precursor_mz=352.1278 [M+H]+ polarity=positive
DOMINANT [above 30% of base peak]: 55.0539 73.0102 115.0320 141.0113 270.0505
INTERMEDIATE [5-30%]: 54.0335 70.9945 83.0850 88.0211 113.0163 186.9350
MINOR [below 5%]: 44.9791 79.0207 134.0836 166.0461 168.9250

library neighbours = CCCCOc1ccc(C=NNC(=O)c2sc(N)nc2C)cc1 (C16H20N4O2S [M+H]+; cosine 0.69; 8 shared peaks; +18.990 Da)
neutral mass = 351.1217
formula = C17H19F2N3OS
name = 2-(cyclohexylamino)-N-(2,4-difluorophenyl)-4-methyl-1,3-thiazole-5-carboxamide
smiles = Cc1nc(NC2CCCCC2)sc1C(=O)Nc1ccc(F)cc1F
instrument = Orbitrap ID-X
collision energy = 60% (normalized)
